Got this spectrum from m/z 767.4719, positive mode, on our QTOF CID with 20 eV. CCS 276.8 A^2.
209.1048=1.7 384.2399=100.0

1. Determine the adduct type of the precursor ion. [2M+H]+
2. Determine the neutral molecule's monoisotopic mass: 383.2321
3. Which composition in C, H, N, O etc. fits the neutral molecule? C21H29N5O2
4. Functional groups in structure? methoxy; urea; benzene ring; piperidine; pyrrolidine
5. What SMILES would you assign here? COC1CC(c2nncn2C)N(C(=O)N2CCC(Cc3ccccc3)CC2)C1
